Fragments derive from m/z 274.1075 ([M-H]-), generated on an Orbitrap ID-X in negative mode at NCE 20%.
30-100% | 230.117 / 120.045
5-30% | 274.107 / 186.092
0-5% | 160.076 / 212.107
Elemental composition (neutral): C15H17NO4. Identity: Obscurolide A2. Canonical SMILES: CC(O)C=CC1OC(=O)CC1Nc1ccc(C=O)cc1.
